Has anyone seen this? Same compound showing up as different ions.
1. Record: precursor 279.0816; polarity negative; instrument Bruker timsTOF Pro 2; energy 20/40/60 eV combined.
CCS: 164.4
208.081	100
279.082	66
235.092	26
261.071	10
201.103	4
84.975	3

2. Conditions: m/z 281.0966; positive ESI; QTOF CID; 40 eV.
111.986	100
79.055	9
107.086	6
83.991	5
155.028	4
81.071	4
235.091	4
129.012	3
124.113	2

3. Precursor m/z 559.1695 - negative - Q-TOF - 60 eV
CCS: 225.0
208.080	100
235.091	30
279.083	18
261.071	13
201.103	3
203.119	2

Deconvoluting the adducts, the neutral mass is 280.0889 from 279.0816 as [M-H]-; 280.0893 from 281.0966 as [M+H]+; 280.0884 from 559.1695 as [2M-H]-.
Molecular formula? C13H16N2O3S. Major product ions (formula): from the [M-H]- precursor, 261.071 C13H13N2O2S-, 235.092 C12H15N2OS-, 208.081 C11H14NOS-. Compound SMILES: O=C(O)C1CC2CCCCC2N1C(=O)c1cscn1. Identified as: 1-(1,3-thiazole-4-carbonyl)-octahydro-1H-indole-2-carboxylic acid.
